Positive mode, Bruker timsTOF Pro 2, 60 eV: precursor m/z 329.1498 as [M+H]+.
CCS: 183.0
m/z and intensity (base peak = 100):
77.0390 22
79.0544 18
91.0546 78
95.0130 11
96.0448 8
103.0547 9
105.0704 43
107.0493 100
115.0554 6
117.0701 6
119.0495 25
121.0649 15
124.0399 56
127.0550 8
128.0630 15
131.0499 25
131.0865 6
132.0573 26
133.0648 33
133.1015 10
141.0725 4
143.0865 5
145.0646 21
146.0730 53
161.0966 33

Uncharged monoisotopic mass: 328.1423. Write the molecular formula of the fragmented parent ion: C18H21N2O4+. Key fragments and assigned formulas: 146.0730 C10H10O+; 124.0399 C6H6NO2+; 107.0493 C7H7O+; 105.0704 C8H9+; 91.0546 C7H7+. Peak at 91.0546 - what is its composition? C7H7+. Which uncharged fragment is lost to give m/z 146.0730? C8H11N2O3. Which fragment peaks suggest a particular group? 91.0546 = benzyl/tropylium; 77.0390 = phenyl. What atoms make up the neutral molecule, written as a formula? C18H20N2O4. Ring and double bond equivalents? 10. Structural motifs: amide; benzene ring; furan. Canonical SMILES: CC1(C)CC(NC(=O)c2ccoc2CC(N)=O)c2ccccc2O1.
